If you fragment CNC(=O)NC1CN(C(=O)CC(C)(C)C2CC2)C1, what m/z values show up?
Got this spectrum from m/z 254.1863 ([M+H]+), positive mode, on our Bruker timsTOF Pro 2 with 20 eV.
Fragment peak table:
83.086,0.08 [C6H11+] 97.102,0.03 [C7H13+] 113.071,0.38 [C5H9N2O+] 125.096,0.06 [C8H13O+] 130.098,0.48 [C5H12N3O+] 131.082,0.76 142.124,0.06 [C8H16NO+] 156.077,0.06 [C6H10N3O2+] 197.166,0.05 [C11H21N2O+] 223.144,0.04 [C12H19N2O2+] 236.176,0.02 [C13H22N3O+] 254.186,1.00 [C13H24N3O2+]
